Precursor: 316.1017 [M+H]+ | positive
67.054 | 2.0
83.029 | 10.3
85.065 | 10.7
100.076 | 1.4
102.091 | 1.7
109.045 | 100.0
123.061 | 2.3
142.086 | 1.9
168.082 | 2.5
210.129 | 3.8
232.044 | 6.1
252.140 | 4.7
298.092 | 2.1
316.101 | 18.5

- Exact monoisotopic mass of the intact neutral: 315.0941
- Which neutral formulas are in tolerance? C14H18FNO4S (+1.2 ppm), C9H14ClN9O2 (-4.7 ppm), C12H15F2N5OS (-6.7 ppm), C11H20Cl2FN3O2 (+8.8 ppm); 46 CHNOPSFCl formulas within 10 ppm
- Based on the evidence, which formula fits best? C14H18FNO4S
- Major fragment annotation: 232.044 C9H11FNO3S+; 109.045 C7H6F+; 85.065 C5H9O+
- Suggested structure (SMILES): O=C(CS(=O)(=O)Cc1cccc(F)c1)NCC1CCCO1
- Identity: 2-[(3-fluorophenyl)methanesulfonyl]-N-[(oxolan-2-yl)methyl]acetamide
- MS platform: Bruker timsTOF Pro 2
- CE: 20/40/60 eV combined
- CCS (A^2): 166.6
